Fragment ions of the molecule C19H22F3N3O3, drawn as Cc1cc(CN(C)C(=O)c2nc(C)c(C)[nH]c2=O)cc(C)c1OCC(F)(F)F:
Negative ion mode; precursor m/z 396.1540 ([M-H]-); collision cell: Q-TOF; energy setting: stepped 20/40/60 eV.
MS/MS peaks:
396.154   1000 <C19H21F3N3O3->, 298.120   151 <C16H16N3O3->, 280.110   63, 162.093   256, 148.077   312, 146.061   98, 123.056   40 <C6H7N2O->, 122.048   165 <C6H6N2O->
